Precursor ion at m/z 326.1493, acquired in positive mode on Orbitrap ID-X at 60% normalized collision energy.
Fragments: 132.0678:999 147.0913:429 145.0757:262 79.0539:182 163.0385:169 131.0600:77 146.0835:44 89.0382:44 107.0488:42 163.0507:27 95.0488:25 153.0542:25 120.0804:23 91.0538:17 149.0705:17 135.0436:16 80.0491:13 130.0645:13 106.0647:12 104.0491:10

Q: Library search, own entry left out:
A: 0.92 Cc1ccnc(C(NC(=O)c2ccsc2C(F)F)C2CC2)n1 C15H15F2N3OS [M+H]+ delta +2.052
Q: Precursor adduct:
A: [M+H]+
Q: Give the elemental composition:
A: C18H19N3O3
Q: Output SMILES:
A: c1cc(C)nc(C(NC(=O)c2ccc(CC(=O)O)cc2)C2CC2)n1
